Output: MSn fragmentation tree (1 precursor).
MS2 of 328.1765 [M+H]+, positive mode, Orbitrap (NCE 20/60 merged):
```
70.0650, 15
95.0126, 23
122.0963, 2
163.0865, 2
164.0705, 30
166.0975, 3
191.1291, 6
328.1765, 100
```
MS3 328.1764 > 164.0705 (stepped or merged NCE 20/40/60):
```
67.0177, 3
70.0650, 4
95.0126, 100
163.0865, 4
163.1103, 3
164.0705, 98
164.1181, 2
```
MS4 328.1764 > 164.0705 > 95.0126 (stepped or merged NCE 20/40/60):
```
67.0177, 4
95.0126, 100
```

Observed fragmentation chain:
C17H22N5O2+ -(C8H12N4)-> C9H10NO2+ -(C4H7N)-> C5H3O2+
formula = C17H21N5O2
smiles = O=C(c1ccco1)N1CCN(c2cnnc(N3CCCC3)c2)CC1
